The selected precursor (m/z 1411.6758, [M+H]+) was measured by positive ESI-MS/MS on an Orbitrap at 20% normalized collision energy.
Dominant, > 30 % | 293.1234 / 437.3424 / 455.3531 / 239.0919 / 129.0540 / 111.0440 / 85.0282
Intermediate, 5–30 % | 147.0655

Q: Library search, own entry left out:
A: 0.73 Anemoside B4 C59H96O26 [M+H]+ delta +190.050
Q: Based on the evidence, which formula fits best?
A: C66H106O32
Q: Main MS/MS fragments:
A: 293.1234 C12H21O8+, 147.0655 C6H11O4+, 111.0440 C6H7O2+, 85.0282 C4H5O2+
Q: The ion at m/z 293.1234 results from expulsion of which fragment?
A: C54H86O24
Q: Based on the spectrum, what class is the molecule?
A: Lipids and lipid-like molecules > Prenol lipids > Terpene glycosides
Q: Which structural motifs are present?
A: carboxylic acid, ester, alcohol, glycoside
Q: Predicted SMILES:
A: CC1OC(OC2C(C)OC(OC3C(OC(=O)C45CCC(C)(C)CC4C4=CCC6C7(C)CCC(OC8OC(C(=O)O)C(O)C(O)C8OC8OC(CO)C(O)C(OC9OC(C)C(O)C(O)C9O)C8O)C(C)(CO)C7CCC6(C)C4(C)CC5)OC(CO)C(O)C3O)C(O)C2O)C(O)C(O)C1O
